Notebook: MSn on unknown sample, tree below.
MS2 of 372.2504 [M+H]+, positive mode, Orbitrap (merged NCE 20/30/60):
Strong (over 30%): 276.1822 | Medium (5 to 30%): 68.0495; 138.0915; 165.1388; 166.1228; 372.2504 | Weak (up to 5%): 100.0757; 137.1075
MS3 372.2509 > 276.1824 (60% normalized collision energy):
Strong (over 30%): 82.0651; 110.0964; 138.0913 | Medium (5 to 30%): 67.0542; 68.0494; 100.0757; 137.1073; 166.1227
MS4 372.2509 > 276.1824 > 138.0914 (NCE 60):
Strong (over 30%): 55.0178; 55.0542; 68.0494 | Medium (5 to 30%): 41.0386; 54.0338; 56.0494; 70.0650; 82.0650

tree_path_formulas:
C19H30N7O+ -(C5H8N2)-> C14H22N5O+ -(C6H10N4)-> C8H12NO+
FORMULA	C19H29N7O
NAME	1'-{5-[(3,5-dimethyl-1H-pyrazol-1-yl)methyl]-4-methyl-4H-1,2,4-triazol-3-yl}-[1,4'-bipiperidin]-2-one
SMILES	Cc1cc(C)n(Cc2nnc(N3CCC(N4CCCCC4=O)CC3)n2C)n1
